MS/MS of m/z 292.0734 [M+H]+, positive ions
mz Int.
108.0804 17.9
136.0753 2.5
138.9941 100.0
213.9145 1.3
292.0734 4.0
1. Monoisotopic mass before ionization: 291.0662
2. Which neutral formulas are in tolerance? C15H14ClNO3 (-0.3 ppm), C9H17F3NO2PS (-2.9 ppm), C8H20Cl2N3O2P (-3.1 ppm), C9H9N9OS (+3.6 ppm); 25 CHNOPSFCl formulas within 5 ppm
3. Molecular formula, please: C15H14ClNO3
4. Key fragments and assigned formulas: 138.9941 C7H4ClO+; 108.0804 C7H10N+
5. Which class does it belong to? Carbonyl compounds
6. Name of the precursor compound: zomepirac
7. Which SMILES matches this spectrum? c1(C(=O)c2ccc(Cl)cc2)c(C)cc(CC(=O)O)n1C
8. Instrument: Orbitrap ID-X
9. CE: 20% (normalized)
